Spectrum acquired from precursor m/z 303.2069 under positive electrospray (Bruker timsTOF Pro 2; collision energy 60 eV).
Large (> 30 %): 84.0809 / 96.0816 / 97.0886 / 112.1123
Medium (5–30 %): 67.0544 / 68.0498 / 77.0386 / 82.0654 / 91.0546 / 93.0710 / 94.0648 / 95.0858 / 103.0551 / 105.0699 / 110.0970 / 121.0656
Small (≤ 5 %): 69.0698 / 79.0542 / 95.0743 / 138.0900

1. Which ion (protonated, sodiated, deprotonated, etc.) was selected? [M+H-H2O]+
2. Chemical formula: C18H28N2O3
3. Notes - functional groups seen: alcohol; urea; benzene ring; pyrrolidine
4. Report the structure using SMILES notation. CCOc1ccccc1CCNC(=O)N1CCCC1C(C)(C)O
